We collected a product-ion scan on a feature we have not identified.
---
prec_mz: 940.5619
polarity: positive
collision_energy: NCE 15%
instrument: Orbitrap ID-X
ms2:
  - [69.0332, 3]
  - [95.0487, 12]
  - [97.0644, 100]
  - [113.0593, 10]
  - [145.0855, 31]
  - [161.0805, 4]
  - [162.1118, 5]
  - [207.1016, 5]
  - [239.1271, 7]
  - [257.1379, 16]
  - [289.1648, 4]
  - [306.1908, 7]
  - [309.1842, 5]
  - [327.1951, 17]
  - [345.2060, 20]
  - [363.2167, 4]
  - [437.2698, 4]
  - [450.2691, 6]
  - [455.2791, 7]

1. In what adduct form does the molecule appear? [M+NH4]+
2. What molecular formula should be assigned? C49H78O16
3. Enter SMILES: COC1CC(OC2C(C)OC(OC3C(C)OC(OC4CCC5(C)C(=CCC6(O)C5CC(OC(=O)C=C(C)C(C)C)C5(C)C(O)(C(C)=O)CCC65O)C4)CC3OC)CC2OC)OC(C)C1O
4. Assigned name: Qingyangshengenin B
5. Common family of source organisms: Apocynaceae
